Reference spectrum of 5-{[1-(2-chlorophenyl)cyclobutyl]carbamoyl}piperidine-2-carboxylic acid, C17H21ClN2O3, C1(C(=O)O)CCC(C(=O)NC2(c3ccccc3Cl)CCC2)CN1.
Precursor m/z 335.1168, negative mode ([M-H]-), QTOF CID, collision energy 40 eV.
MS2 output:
83.051 6 C5H7O-
92.050 4 C6H6N-
93.034 7 C6H5O-
110.062 36 C6H8NO-
117.034 4
124.076 4 C7H10NO-
126.056 15 C6H8NO2-
128.070 4 C6H10NO2-
134.061 4 C8H8NO-
145.053 4
152.028 16 C8H7ClN-
153.067 20 C7H9N2O2-
154.050 32 C7H8NO3-
179.118 7 C10H15N2O-
223.106 4
246.071 4 C14H13ClNO-
263.096 4 C14H16ClN2O-
307.085 100 C15H16ClN2O3-
318.092 5 C17H17ClNO3-
335.116 51 C17H20ClN2O3-
CCS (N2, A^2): 181.3
